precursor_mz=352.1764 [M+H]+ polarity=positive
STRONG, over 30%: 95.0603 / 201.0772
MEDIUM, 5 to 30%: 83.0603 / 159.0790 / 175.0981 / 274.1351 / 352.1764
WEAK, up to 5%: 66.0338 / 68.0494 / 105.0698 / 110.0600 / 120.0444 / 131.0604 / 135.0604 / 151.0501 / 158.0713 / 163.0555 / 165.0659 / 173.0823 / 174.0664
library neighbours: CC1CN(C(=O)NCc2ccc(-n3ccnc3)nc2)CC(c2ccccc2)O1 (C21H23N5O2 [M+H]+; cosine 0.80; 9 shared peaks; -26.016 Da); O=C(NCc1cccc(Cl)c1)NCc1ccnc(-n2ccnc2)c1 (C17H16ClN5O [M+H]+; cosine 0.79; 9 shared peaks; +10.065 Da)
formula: C19H21N5O2
fragments: 201.0772 C10H9N4O+, 175.0981 C9H11N4+, 174.0664 C9H8N3O+, 159.0790 C9H9N3+, 83.0603 C4H7N2+
smiles: COc1cccc(CCNC(=O)NCc2ccc(-n3ccnc3)nc2)c1
instrument: Orbitrap ID-X
collision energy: stepped or merged NCE 20/45/60
